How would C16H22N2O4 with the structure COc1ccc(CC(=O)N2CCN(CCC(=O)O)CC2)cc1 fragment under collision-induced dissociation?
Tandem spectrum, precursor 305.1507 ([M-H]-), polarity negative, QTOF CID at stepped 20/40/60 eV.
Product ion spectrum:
105.0347	6	C7H5O-
106.0425	10	C7H6O-
146.0609	14	C9H8NO-
157.0988	100	C7H13N2O2-
174.0555	7	C10H8NO2-
175.0877	11	C10H11N2O-
176.0712	6	C10H10NO2-
188.0728	10	C11H10NO2-
189.0784	6	C11H11NO2-
218.1064	35	C12H14N2O2-
233.1304	12	C13H17N2O2-
305.1517	46	C16H21N2O4-
